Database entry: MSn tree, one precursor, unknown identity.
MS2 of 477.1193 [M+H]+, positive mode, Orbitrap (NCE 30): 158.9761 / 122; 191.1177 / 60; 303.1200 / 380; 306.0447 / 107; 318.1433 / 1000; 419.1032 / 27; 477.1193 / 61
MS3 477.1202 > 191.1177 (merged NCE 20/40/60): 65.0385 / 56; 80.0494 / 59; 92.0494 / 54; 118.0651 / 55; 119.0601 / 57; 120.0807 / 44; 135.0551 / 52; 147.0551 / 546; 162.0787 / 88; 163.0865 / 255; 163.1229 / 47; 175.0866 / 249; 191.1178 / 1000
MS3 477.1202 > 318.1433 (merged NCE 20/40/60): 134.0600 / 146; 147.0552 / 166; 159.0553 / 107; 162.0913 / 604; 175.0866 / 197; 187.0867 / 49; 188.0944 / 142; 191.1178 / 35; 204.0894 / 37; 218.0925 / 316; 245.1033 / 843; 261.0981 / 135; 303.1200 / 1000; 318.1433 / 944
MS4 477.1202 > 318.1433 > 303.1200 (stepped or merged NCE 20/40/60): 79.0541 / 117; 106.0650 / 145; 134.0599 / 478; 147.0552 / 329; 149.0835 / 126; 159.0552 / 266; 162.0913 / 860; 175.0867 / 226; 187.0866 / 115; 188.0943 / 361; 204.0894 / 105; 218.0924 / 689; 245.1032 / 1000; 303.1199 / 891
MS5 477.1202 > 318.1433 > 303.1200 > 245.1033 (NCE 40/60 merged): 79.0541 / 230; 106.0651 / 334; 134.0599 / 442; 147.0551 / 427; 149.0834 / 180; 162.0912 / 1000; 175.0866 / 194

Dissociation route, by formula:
C21H23Cl2N6O3+ -(C10H8Cl2N4O2)-> C11H15N2O+
C21H23Cl2N6O3+ -(C7H5Cl2)-> C14H18N6O3+ -(CH3)-> C13H15N6O3+ -(CH2N2O)-> C12H13N4O2+
FORMULA	C21H22Cl2N6O3
SMILES	c1(COc2cc(N(CC)CC)ccc2C=NNC(=O)c2nonc2N)ccc(Cl)cc1Cl
